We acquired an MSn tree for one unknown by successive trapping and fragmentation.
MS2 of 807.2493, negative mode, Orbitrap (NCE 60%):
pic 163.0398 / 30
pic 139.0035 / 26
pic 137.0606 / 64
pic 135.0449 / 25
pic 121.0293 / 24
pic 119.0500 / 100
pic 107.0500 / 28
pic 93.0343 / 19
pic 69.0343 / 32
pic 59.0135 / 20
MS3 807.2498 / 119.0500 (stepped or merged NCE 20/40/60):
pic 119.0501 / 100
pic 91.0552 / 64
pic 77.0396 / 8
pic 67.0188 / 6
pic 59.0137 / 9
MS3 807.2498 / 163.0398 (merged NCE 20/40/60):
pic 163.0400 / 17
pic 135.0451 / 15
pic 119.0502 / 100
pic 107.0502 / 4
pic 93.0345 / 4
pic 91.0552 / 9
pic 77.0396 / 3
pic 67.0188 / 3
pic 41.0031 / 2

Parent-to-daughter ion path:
C41H43O17-, minus C33H36O16 gives C8H7O-
C41H43O17-, minus C32H36O14 gives C9H7O3-
Question: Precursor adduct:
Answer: [M-H]-
Question: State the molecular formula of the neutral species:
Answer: C41H44O17
Question: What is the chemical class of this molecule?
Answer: Lipids and lipid-like molecules > Prenol lipids > Terpene glycosides
Question: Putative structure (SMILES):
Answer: O1C(CO)C(O)C(O)C(O)C1OC1OC=C(C(=O)OCCc2ccc(O)c(O)c2)C(CC(=O)OCCc2ccc(O)c(O)c2)C1=CCOC(=O)C=Cc1ccccc1
